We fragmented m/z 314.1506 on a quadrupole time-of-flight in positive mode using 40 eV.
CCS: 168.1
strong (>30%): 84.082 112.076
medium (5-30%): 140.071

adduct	[M+H]+
candidate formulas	C17H19N3O3 (+2.2 ppm), C9H24ClN7OS (-5.9 ppm), C12H25F2N3S2 (-7.9 ppm); 35 CHNOPSFCl formulas within 10 ppm
formula	C17H19N3O3
diagnostic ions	84.082 = tetrahydropyridinium (piperidine type)
smiles	O=C(CN1CCCCC1=O)NCc1cc(=O)[nH]c2ccccc12
name	N-[(2-oxo-1,2-dihydroquinolin-4-yl)methyl]-2-(2-oxopiperidin-1-yl)acetamide
